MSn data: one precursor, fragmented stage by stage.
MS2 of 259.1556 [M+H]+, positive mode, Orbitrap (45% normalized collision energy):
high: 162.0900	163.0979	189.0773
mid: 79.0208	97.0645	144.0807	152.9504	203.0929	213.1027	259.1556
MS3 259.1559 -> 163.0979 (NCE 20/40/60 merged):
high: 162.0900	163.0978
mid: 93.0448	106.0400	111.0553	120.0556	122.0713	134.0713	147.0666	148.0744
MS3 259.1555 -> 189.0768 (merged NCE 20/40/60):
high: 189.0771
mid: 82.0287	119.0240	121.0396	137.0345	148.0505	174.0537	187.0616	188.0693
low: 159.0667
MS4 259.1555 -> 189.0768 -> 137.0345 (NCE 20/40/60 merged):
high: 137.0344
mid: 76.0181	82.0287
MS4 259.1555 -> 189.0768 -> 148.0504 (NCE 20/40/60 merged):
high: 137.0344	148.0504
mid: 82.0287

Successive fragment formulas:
C14H19N4O+ -(C6H8O)-> C8H11N4+
C14H19N4O+ -(C5H10)-> C9H9N4O+ -(C2H3N)-> C7H6N3O+
Formula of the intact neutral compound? C14H18N4O. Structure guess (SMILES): Cc1nn(C)c2ncc(NC(=O)C3CC3(C)C)cc12.
